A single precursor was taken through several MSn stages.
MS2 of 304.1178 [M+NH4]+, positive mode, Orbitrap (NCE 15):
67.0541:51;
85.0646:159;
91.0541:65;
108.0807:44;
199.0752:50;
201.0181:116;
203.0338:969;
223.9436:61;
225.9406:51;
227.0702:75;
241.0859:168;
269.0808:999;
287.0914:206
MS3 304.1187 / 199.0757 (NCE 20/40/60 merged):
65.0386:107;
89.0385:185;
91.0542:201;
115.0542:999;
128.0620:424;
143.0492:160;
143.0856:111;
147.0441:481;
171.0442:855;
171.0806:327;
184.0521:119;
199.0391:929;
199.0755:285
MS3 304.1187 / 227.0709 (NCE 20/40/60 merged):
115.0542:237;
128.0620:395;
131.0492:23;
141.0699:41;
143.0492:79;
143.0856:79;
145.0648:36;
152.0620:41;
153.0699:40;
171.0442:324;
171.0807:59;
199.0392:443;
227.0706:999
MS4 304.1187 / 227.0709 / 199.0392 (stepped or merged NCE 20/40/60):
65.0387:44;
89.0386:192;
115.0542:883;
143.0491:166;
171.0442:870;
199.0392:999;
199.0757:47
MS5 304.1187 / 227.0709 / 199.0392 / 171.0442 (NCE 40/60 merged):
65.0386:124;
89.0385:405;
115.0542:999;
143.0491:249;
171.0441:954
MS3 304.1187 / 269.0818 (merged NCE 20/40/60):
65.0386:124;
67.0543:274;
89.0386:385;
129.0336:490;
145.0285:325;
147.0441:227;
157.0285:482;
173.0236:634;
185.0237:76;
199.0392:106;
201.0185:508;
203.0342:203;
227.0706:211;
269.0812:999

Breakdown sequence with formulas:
C16H18NO5+, minus C2H7NO2 gives C14H11O3+, minus C2H4 gives C12H7O3+, minus CO gives C11H7O2+
C16H18NO5+, minus H5NO gives C16H13O4+
FORMULA	C16H14O5
SMILES	CC1(C)OC1COc1c2occc2cc2ccc(=O)oc12
NAME	Heraclenin
MAIN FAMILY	Apiaceae
